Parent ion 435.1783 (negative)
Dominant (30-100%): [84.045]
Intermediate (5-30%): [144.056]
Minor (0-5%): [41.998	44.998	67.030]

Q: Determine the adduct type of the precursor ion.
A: [M+HCOO]-
Q: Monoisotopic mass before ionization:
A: 390.1804
Q: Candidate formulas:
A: C14H32Cl2N4O4 (+0.1 ppm), C21H22N6O2 (-0.8 ppm), C16H33F2O4PS (-1.1 ppm), C17H33ClF2O3S (-1.5 ppm), C23H31ClOS (+4.3 ppm); 57 CHNOPSFCl formulas within 5 ppm
Q: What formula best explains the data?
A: C21H22N6O2
Q: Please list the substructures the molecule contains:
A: lactam; urea; benzene ring; pyridine; imidazole
Q: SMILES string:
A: O=C(NCc1ccc(-n2ccnc2)nc1)Nc1ccc(CN2CCCC2=O)cc1
Q: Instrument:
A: Orbitrap ID-X
Q: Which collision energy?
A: 60% (normalized)
